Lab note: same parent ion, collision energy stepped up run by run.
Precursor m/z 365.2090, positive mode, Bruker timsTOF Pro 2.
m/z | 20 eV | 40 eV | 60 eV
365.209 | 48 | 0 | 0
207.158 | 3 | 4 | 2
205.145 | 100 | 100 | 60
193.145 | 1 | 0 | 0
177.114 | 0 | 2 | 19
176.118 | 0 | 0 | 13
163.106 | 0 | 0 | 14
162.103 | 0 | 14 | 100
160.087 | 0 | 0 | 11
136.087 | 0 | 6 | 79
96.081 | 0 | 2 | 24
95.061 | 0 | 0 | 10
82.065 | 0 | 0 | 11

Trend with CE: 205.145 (C11H17N4+) dominant early, 162.103 (C9H12N3+) dominant late.
1. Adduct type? [M+H]+
2. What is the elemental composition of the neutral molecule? C20H24N6O
3. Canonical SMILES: c1ccc(-c2noc(CCN3CCCC(c4n[nH]c(C5CC5)n4)C3)n2)cc1
